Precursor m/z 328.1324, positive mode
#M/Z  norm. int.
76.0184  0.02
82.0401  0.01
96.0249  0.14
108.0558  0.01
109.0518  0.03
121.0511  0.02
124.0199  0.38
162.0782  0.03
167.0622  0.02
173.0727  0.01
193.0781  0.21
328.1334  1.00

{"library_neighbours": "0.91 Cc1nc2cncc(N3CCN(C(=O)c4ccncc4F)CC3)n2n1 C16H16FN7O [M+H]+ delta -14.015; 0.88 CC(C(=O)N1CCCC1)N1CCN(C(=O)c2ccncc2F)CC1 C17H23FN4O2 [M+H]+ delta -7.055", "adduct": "[M+H]+", "formula": "C15H14FN7O", "smiles": "Fc1cnccc1C(=O)N1CCN(c2cncc3ncnn23)CC1", "instrument": "Bruker timsTOF Pro 2", "collision_energy": "stepped 20/40/60 eV", "ccs": "179.3"}
